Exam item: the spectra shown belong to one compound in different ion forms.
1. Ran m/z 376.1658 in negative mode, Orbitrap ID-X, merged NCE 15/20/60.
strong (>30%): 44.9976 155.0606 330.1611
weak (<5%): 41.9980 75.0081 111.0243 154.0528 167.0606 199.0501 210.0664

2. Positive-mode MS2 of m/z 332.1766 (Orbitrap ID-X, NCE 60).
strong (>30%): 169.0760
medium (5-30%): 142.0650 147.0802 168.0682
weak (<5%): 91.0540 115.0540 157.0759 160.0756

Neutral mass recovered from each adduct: 331.1676 from 376.1658 as [M+HCOO]-, 331.1693 from 332.1766 as [M+H]+.
Suggest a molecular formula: C21H21N3O. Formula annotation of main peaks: from the [M+H]+ precursor, 169.0760 C11H9N2+, 168.0682 C11H8N2+, 160.0756 C10H10NO+, 147.0802 C10H11O+, 142.0650 C10H8N+. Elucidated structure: CCCc1ccc(C(=O)NCc2cccnc2-c2ccncc2)cc1.
